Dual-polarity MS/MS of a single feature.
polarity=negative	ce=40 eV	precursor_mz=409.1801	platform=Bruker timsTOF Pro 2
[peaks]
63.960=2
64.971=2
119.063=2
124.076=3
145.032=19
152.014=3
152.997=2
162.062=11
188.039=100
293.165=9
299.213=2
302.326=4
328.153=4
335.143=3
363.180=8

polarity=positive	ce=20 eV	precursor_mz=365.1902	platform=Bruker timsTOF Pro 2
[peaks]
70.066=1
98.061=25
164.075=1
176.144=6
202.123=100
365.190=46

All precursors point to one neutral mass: 364.1819 from 409.1801 as [M+HCOO]-, 364.1829 from 365.1902 as [M+H]+.
Deduce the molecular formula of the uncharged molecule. C19H28N2O3S
Base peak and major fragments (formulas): from the [M+H]+ precursor, 202.123 C13H16NO+; 176.144 C12H18N+; 98.061 C5H8NO+
What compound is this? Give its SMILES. O=C(NCC1CCS(=O)(=O)CC1)N1CCCC1CCc1ccccc1
